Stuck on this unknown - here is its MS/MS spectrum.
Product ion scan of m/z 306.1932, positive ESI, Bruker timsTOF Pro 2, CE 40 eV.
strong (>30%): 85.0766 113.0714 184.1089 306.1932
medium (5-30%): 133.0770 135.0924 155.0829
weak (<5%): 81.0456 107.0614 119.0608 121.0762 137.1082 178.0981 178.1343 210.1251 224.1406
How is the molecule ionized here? [M+H]+
Exact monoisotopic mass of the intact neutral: 305.1852
Neutral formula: C15H23N5O2
What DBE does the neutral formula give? 7
2D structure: CN(CC(=O)N1CCNC(=O)C1)CC1CCc2nccn2C1
